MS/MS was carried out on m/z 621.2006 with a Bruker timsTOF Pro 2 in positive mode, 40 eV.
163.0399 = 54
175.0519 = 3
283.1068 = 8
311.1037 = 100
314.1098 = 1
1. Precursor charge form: [2M+H]+
2. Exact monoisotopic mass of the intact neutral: 310.0954
3. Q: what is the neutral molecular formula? C17H14N2O4
4. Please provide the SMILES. O=C1CN(C(=O)c2cccc3c2OCCO3)c2ccccc2N1
